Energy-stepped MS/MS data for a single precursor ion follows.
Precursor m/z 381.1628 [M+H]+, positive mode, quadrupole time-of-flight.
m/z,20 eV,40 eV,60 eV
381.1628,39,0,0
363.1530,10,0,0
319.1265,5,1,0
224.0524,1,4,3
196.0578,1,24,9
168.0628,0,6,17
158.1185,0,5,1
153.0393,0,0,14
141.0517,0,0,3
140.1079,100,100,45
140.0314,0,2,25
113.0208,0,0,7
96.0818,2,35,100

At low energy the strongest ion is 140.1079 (C8H14NO+), but at high energy 96.0818 (C6H10N+) outgrows it.
{"formula": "C19H22F2N2O4", "smiles": "O=C(O)CCC1CCCN(C(=O)C2CCN(c3cc(F)cc(F)c3)C2=O)C1"}
